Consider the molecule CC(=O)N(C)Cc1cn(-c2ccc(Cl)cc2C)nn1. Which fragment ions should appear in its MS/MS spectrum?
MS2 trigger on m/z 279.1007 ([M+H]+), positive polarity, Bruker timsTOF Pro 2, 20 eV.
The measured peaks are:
(178.0423,999)
(237.0907,352) "C11H14ClN4+"
(209.0844,141)
(279.1015,62) "C13H16ClN4O+"
(143.0735,43)
(139.0317,25)
